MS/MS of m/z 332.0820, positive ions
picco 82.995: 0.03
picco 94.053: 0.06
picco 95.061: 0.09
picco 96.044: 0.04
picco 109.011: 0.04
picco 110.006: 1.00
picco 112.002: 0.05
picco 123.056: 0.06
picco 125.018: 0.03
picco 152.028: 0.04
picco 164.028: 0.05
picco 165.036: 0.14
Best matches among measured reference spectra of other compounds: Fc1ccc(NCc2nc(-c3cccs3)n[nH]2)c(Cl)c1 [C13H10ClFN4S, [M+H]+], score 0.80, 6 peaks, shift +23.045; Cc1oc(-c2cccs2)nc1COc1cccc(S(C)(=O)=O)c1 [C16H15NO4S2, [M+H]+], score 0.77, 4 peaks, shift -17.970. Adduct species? [M+H]+. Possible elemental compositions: C14H13N5O3S (+2.5 ppm), C11H11F6N3O2 (-2.5 ppm), C9H17ClF2N5O2P (-8.8 ppm), C19H13N3OS (-9.7 ppm); 79 CHNOPSFCl formulas within 10 ppm. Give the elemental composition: C14H13N5O3S. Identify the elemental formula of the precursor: C14H14N5O3S+. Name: 3-methoxy-4-nitro-N-{[3-(thiophen-2-yl)-1H-1,2,4-triazol-5-yl]methyl}aniline. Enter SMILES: COc1cc(NCc2nc(-c3cccs3)n[nH]2)ccc1[N+](=O)[O-]. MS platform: Bruker timsTOF Pro 2. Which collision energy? 60 eV. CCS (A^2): 179.3.
